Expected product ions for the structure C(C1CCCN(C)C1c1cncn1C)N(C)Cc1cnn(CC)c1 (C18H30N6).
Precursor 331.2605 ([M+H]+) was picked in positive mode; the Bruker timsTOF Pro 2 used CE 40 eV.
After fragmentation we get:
81.045 = 8
83.061 = 9
109.076 = 100
110.097 = 18
152.118 = 3
